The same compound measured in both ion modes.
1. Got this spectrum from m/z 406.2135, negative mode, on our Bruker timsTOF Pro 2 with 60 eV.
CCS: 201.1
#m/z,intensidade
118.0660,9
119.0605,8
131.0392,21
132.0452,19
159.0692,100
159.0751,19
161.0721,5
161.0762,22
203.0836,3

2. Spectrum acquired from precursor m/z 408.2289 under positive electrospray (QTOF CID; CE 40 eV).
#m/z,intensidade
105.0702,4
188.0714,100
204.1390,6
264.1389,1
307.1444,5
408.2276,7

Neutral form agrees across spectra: 407.2208 from 406.2135 as [M-H]-; 407.2216 from 408.2289 as [M+H]+.
Empirical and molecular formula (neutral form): C24H29N3O3. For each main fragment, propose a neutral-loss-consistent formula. from the [M-H]- precursor, 159.0692 C10H9NO-, 132.0452 C8H6NO-, 131.0392 C8H5NO-, 119.0605 C7H7N2-, 118.0660 C8H8N-. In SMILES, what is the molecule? O=C1CCCc2cc(C(=O)NCc3ccccc3CN3CCC(O)CC3)ccc2N1.
